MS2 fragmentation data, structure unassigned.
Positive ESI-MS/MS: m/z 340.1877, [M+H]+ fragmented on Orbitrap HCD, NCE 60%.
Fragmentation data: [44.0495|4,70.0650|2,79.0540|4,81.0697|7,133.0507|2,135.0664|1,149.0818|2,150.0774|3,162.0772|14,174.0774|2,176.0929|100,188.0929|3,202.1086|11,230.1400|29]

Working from [M+H]+: M = 340.1877 - 1.0073 = 339.1804 Da.
How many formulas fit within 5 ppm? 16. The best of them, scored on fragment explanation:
C17H29N3S2 +0.4 ppm, 9%
C9H22F5N7O -0.5 ppm, 24%
C17H21N7O -1.0 ppm, 100%
C22H23F2N +1.7 ppm, 9%
C14H22FN7O2 -4.4 ppm, 100%
Coverage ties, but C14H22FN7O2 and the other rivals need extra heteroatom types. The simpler C17H21N7O is right (-1.0 ppm; RDBE 11).
The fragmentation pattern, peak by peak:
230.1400 C12H16N5+, loss of C5H6N2O
202.1086 C10H12N5+, loss of C7H10N2O
176.0929 C8H10N5+, loss of C9H12N2O
162.0772 C7H8N5+, loss of C10H14N2O
81.0697 C6H9+, loss of C11H13N7O
79.0540 C6H7+, loss of C11H15N7O
44.0495 C2H6N+, loss of C15H16N6O
Proposed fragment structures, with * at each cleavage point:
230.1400 *CC1CCCN(c2ncnc3c2cnn3C)C1
Annotation: Cc1cnc(OCC2CCCN(c3ncnc4c3cnn4C)C2)nc1, C17H21N7O
